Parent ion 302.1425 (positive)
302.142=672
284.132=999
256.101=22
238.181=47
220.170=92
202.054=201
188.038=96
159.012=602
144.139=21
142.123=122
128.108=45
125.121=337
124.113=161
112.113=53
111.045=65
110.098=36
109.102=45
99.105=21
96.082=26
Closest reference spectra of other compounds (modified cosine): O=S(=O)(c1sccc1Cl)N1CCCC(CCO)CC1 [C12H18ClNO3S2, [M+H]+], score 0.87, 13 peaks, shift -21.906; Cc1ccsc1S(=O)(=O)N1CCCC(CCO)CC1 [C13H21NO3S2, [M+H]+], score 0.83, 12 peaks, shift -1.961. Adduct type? [M+H]+. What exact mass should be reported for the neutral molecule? 301.1348. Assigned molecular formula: C14H23NO4S. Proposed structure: Cc1cc(S(=O)(=O)N2CCCC(CCO)CC2)c(C)o1. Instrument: Bruker timsTOF Pro 2. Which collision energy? 20 eV. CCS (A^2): 165.2.
